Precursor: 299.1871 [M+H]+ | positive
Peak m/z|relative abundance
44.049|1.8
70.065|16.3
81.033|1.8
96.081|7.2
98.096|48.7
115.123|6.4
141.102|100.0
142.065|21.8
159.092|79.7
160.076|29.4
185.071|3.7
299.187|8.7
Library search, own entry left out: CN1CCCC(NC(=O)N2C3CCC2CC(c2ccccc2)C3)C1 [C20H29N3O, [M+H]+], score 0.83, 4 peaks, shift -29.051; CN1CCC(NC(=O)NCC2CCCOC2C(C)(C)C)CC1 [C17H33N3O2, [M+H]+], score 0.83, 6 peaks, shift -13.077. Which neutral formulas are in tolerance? C9H24ClFN8 (+0.6 ppm), C17H22N4O (+1.6 ppm), C16H27ClN2O (-4.6 ppm); 8 CHNOPSFCl formulas within 5 ppm. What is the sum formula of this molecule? C17H22N4O. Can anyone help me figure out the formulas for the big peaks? 159.092 C10H11N2+; 142.065 C10H8N+; 141.102 C7H13N2O+; 98.096 C6H12N+; 70.065 C4H8N+. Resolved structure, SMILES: c12ncccc1cccc2CNC(=O)NCC1CCCN1C. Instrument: Orbitrap ID-X. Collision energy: merged NCE 20/30/60.
